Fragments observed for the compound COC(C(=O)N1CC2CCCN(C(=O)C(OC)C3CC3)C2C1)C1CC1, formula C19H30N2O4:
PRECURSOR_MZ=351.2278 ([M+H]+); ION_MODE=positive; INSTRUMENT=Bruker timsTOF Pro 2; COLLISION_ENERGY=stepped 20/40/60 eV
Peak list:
319.202 / 1.000 C18H27N2O3+
85.065 / 0.459 C5H9O+
265.155 / 0.251 C14H21N2O3+
351.228 / 0.203 C19H31N2O4+
287.175 / 0.075 C17H23N2O2+
153.103 / 0.066 C8H13N2O+
207.149 / 0.058 C12H19N2O+
205.134 / 0.057 C12H17N2O+
291.207 / 0.053 C17H27N2O2+
125.108 / 0.037 C7H13N2+
81.034 / 0.035 C5H5O+
110.097 / 0.033 C7H12N+
CCS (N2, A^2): 183.9
